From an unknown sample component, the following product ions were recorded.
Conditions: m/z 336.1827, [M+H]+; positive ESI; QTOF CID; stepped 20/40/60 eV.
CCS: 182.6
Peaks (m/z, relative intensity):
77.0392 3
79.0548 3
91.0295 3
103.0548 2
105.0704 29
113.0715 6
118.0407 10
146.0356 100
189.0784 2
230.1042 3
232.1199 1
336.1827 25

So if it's [M+H]+, the molecule itself is 336.1827 - 1.0073 = 335.1754 Da.
Mass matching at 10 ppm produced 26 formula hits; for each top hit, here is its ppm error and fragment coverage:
C16H22FN5O2 -1.0 ppm, 100%
C19H21N5O +2.4 ppm, 100%
C17H26N3O2P -2.5 ppm, 96%
C18H26ClN3O -3.0 ppm, 96%
C16H25N5OS -7.6 ppm, 100%
Result: C19H21N5O (+2.4 ppm, RDBE 12). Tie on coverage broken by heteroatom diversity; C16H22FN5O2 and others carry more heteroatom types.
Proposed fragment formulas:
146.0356 C7H4N3O+, loss of C12H18N2
118.0407 C6H4N3+, loss of C13H18N2O
113.0715 C5H9N2O+, loss of C14H13N3
105.0704 C8H9+, loss of C11H13N5O
77.0392 C6H5+, loss of C13H17N5O; phenyl
Cleavage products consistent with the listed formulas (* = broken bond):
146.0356 *C(=O)c1cnn2cccnc12
118.0407 *c1cnn2cccnc12
113.0715 *C(=O)N1CCN(*)CC1
105.0704 *Cc1ccccc1C
Identified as Cc1ccccc1CN1CCN(C(=O)c2cnn3cccnc23)CC1 (molecular formula C19H21N5O).
